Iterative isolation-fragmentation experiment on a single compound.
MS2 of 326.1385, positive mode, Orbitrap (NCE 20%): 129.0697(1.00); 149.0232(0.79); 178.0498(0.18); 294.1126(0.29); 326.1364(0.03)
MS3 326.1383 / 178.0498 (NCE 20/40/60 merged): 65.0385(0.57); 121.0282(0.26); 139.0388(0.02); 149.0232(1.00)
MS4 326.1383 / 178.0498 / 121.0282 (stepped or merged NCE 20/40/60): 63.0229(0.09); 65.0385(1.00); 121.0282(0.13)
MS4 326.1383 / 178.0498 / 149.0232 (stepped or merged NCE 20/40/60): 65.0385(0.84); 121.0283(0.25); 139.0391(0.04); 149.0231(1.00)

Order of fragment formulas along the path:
C19H20NO4+, minus C10H12O gives C9H8NO3+, minus C2H3NO gives C7H5O2+
C19H20NO4+, minus C10H12O gives C9H8NO3+, minus CH3N gives C8H5O3+
adduct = [M+H]+
formula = C19H19NO4
smiles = COC1(CNC(=O)c2ccc3c(c2)OCO3)Cc2ccccc2C1
